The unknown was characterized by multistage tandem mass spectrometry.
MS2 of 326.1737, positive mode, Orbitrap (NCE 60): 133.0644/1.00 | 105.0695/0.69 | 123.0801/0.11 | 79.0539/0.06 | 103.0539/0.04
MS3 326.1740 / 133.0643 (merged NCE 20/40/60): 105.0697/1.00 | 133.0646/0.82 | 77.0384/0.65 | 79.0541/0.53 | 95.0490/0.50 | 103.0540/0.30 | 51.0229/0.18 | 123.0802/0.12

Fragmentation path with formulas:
C20H24NO3+, minus C11H15NO2 gives C9H9O+
The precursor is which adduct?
[M+H]+
Molecular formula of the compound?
C20H23NO3
How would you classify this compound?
Organoheterocyclic compounds > Isoquinolines and derivatives
What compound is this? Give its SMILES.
COc1cc2c(cc1OC)CN(C(=O)c1cccc(C)c1C)CC2
Any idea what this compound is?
(6,7-dimethoxy-3,4-dihydroisoquinolin-2(1H)-yl)(2,3-dimethylphenyl)methanone
